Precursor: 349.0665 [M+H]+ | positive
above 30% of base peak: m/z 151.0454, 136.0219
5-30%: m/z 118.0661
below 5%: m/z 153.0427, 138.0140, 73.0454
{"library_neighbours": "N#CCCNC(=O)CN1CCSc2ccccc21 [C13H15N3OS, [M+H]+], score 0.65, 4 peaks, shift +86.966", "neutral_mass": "348.0602", "candidate_formulas": "C11H8F4N6O3 (-0.5 ppm), C16H16N2O3S2 (-2.9 ppm), C12H13FN2O9 (-3.7 ppm), C9H16ClF2N4O4P (+7.6 ppm), C10H15ClF6O4 (+8.4 ppm); 130 CHNOPSFCl formulas within 10 ppm", "formula": "C16H16N2O3S2", "fragments": "151.0454 C8H9NS+; 136.0219 C7H6NS+; 118.0661 C8H8N+", "smiles": "CC(=O)Nc1ccc(S(=O)(=O)N2CCSc3ccccc32)cc1", "instrument": "Bruker timsTOF Pro 2", "collision_energy": "20/40/60 eV combined", "ccs": "167.8"}
